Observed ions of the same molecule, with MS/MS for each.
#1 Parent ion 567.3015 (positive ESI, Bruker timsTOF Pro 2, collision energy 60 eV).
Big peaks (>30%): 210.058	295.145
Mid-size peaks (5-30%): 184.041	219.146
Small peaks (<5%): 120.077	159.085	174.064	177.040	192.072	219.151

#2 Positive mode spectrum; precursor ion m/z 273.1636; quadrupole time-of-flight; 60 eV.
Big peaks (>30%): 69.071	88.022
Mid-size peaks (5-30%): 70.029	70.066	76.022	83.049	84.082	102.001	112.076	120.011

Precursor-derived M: 272.1561 from 567.3015 as [2M+Na]+, 272.1563 from 273.1636 as [M+H]+.
{"formula": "C13H24N2O2S", "fragments": "from the [M+H]+ precursor, 112.076 C6H10NO+; 88.022 C3H6NS+; 84.082 C5H10N+; 70.029 C3H4NO+; 69.071 C5H9+", "smiles": "CC1CCN(C(=O)N2CCS(=O)C(C)(C)CC2)C1"}
